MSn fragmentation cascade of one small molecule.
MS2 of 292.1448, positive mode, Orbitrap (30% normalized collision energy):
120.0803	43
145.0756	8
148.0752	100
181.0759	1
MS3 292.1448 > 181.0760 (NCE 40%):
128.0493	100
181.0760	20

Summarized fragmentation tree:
C18H18N3O+ -(C6H9NO)-> C12H9N2+
{"adduct": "[M+H]+", "formula": "C18H17N3O", "smiles": "O=C(CCCc1ccccn1)Nc1cnc2ccccc2c1"}
